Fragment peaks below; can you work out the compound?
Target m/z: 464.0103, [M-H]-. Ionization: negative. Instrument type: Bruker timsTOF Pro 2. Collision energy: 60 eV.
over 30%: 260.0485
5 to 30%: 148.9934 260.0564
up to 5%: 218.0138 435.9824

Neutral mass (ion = [M-H]-): 464.0103 + 1.0073 = 465.0176 Da.
Elemental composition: C19H20BrN3O2S2, -1.0 ppm, RDBE 11.
Subformula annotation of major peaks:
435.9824 C17H15BrN3O2S2-, loss of ethylene (C2H4)
260.0485 C12H10N3O2S-, loss of C7H9BrS
148.9934 C7H3NOS-, loss of C12H16BrN2OS
Candidate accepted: C1CN(C(=O)c2ccc3c(c2)NC(=O)CCS3)CCN1Cc1ccc(Br)s1, C19H20BrN3O2S2.
